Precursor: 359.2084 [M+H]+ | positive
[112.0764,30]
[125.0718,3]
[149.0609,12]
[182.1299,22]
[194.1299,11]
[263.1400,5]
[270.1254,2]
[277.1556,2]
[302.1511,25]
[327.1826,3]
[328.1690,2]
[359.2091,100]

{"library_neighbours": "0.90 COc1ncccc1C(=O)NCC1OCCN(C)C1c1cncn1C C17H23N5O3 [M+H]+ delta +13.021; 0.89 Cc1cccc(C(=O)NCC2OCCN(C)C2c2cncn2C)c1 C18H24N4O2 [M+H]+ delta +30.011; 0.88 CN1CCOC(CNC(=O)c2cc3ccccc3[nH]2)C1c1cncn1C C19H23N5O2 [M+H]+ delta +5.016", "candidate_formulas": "C19H26N4O3 (+1.8 ppm), C17H31N2O4P (-2.8 ppm), C16H27F5N2O (-9.0 ppm); 45 CHNOPSFCl formulas within 10 ppm", "formula": "C19H26N4O3", "groups": "amide, methoxy, tertiary amine, benzene ring, morpholine, imidazole", "smiles": "COCc1ccccc1C(=O)NCC1OCCN(C)C1c1cncn1C", "instrument": "Bruker timsTOF Pro 2", "collision_energy": "20 eV", "ccs": "183.3"}
